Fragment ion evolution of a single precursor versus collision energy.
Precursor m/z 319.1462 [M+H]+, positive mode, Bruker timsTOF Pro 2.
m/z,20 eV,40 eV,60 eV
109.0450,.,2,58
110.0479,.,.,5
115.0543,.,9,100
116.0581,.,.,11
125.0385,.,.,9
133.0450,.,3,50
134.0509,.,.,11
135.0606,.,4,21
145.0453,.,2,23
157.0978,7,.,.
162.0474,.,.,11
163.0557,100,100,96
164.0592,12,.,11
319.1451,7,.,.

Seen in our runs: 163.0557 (C10H8FO+) tops the low-energy scan, 115.0543 (C9H7+) tops the high-energy scan.
Fragment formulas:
163.0557 C10H8FO+; 162.0474 C10H7FO+; 145.0453 C10H6F+; 135.0606 C9H8F+; 133.0450 C9H6F+; 115.0543 C9H7+; 109.0450 C7H6F+
What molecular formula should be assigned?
C17H19FN2O3
Structural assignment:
c1(C)c(CNC(=O)C2CCN(C)C(=O)C2)oc2ccc(F)cc12
